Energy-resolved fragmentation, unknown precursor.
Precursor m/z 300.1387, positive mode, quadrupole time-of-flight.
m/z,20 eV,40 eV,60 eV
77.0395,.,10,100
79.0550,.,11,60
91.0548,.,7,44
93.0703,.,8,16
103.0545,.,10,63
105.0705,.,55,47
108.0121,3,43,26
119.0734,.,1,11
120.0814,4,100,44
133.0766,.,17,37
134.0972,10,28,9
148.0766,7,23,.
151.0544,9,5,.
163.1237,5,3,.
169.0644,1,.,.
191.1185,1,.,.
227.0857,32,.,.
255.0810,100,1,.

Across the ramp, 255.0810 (C11H15N2O3S+) is the base peak at the low end and 77.0395 (C6H5+) at the high end.
1. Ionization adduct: [M+H]+
2. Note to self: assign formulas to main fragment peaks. 255.0810 C11H15N2O3S+; 227.0857 C10H15N2O2S+; 148.0766 C9H10NO+; 134.0972 C9H12N+; 133.0766 C8H9N2+; 120.0814 C8H10N+; 119.0734 C8H9N+; 108.0121 C2H6NO2S+
3. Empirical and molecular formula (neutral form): C13H21N3O3S
4. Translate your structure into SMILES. C(C(=O)Nc1cccc(CC)c1)N(C)S(=O)(=O)N(C)C
